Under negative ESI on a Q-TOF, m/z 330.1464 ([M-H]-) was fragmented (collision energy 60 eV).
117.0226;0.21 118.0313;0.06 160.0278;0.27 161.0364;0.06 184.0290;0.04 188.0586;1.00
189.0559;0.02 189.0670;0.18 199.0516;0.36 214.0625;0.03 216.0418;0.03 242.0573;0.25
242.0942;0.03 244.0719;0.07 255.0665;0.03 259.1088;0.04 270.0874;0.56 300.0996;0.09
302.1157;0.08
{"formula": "C17H21N3O4", "fragments": "302.1157 C15H16N3O4-, 300.0996 C15H14N3O4-, 270.0874 C14H12N3O3-, 242.0573 C12H8N3O3-, 199.0516 C11H7N2O2-, 189.0670 C10H9N2O2-, 188.0586 C10H8N2O2-, 160.0278 C8H4N2O2-", "neutral_losses": "C2H4 (ethylene) to 302.1157", "rdbe": "9", "groups": "amide; benzene ring; morpholine; pyrimidine", "smiles": "CCC1COCCN1C(=O)c1ccc2c(=O)n(CC)c(=O)[nH]c2c1"}
